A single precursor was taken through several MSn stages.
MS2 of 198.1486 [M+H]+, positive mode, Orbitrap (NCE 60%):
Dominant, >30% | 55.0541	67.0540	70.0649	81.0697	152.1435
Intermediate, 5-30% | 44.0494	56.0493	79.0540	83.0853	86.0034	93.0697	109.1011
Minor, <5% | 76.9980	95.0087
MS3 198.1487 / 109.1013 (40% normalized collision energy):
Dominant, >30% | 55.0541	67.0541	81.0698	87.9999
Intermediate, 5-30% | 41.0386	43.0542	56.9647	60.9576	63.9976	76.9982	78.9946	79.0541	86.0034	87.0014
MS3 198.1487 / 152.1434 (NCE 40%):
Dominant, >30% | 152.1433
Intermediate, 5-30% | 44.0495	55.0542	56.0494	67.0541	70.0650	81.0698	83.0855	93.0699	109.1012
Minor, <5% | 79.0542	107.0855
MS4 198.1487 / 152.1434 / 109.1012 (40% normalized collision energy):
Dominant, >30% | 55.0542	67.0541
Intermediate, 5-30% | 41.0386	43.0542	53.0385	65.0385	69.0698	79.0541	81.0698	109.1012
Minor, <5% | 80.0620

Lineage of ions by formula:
C11H20NO2+, minus C3H7NO2 gives C8H13+
C11H20NO2+, minus CH2O2 gives C10H18N+, minus C2H5N gives C8H13+
formula: C11H19NO2
smiles: O=C(O)C1CC(C2CCCCC2)CN1
name: trans-4-Cyclohexyl-L-proline
